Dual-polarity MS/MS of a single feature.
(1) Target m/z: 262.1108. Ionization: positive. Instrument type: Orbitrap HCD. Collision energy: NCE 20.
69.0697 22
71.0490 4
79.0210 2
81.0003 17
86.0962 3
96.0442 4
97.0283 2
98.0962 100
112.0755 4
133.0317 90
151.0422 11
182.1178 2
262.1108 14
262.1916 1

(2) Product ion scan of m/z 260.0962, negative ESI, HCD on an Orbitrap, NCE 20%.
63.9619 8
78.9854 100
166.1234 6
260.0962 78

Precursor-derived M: 261.1035 from 262.1108 as [M+H]+; 261.1035 from 260.0962 as [M-H]-.
Proposed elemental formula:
C11H19NO4S
Give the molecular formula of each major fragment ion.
from the [M-H]- precursor, 166.1234 C10H16NO-; 78.9854 CH3O2S-; 63.9619 O2S-
Resolved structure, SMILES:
CS(=O)(=O)CC1(C(=O)NC2CCCC2)COC1
